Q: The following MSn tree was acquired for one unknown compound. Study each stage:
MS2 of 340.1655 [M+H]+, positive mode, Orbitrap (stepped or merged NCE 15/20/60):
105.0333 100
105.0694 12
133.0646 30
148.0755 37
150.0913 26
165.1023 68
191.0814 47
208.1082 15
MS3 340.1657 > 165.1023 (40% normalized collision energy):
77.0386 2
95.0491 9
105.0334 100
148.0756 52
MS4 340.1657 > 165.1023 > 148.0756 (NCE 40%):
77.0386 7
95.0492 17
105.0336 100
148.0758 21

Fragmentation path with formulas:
C19H22N3O3+ -(C10H9NO2)-> C9H13N2O+ -(H3N)-> C9H10NO+
Formula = C19H21N3O3
Smiles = O=C(NCCNC(=O)c1ccccc1)NC1c2ccccc2CC1O
